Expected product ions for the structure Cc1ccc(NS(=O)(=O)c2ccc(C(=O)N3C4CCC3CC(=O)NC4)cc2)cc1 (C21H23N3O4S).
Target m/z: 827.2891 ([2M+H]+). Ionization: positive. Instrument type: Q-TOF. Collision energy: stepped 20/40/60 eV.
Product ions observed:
strong (>30%): 107.073 414.148
medium (5-30%): 210.092 274.053 372.138
weak (<5%): 106.065
Ion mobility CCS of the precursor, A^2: 220.1
